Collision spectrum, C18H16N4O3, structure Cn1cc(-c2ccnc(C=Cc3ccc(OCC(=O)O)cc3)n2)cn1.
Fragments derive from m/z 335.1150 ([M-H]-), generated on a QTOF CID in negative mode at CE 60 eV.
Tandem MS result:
234.067; 100 / 261.077; 54 [C15H9N4O-] / 144.045; 41 / 106.041; 5 /
206.073; 4 / 207.057; 4 [C13H7N2O-] / 233.083; 3 [C14H9N4-] / 236.083; 2
Ion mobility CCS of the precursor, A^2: 223.9
